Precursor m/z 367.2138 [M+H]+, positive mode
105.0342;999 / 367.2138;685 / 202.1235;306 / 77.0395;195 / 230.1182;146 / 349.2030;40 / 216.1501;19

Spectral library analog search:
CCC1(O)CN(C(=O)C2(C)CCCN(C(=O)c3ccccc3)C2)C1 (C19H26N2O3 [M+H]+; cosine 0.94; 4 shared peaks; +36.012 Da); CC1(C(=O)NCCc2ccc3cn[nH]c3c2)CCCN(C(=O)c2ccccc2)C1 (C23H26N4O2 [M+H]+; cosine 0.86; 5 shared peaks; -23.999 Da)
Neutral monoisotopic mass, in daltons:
366.2056
Candidate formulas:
C19H31N2O3P (-1.9 ppm), C21H26N4O2 (+2.6 ppm), C16H32FN2O4P (-5.0 ppm), C18H32F2O3S (+6.8 ppm), C26H26N2 (-8.4 ppm); 41 CHNOPSFCl formulas within 10 ppm
Elemental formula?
C21H26N4O2
Which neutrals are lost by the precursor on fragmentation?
H2O (water) to 349.2030
Q: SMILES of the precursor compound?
CC1(C(=O)Nc2cc3n(n2)CCCC3)CCCN(C(=O)c2ccccc2)C1
MS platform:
Bruker timsTOF Pro 2
Which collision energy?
stepped 20/40/60 eV
CCS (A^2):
192.0
